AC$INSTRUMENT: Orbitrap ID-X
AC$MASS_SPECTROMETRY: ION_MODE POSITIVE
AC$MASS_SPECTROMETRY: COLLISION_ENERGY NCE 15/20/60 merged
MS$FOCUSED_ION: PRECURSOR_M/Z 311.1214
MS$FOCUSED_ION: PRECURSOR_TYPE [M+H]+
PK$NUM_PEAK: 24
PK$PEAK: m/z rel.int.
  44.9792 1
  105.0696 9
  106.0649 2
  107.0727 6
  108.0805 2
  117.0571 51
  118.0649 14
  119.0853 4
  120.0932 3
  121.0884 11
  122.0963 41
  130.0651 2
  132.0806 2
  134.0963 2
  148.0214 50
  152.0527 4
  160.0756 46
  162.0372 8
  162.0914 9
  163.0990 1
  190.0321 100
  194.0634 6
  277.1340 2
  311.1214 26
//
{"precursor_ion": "C18H19N2OS+", "formula": "C18H18N2OS", "groups": "amide, thioether, benzene ring, indole", "smiles": "Cc1cc(C)cc(NC(=O)CSc2c[nH]c3ccccc23)c1"}
